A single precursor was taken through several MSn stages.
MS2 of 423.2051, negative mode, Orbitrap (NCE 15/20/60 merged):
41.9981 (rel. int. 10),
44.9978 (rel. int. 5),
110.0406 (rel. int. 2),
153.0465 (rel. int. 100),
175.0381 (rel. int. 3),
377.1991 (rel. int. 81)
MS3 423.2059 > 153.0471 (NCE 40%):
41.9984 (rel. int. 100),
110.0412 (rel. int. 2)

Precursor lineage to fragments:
C20H28FN4O5- -(C13H22N2O4)-> C7H6FN2O-
Q: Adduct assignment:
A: [M+HCOO]-
Q: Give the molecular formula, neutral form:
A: C19H27FN4O3
Q: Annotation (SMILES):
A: O=C(N)c1ccc(F)c(NC(=O)NCC2(N3CCOCC3)CCCCC2)c1
